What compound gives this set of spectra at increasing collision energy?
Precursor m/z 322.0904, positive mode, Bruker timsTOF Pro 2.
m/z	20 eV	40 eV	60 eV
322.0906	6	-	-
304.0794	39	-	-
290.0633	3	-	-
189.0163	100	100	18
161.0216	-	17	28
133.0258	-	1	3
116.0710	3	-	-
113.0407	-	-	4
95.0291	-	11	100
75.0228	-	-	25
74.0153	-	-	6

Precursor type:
[M+H]+
Product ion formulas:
304.0794 C13H13F3NO4+, 189.0163 C8H4F3O2+, 161.0216 C7H4F3O+, 75.0228 C6H3+
What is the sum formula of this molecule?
C13H14F3NO5
What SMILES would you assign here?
O=C(CC(O)CNC(=O)c1cccc(OC(F)(F)F)c1)OC
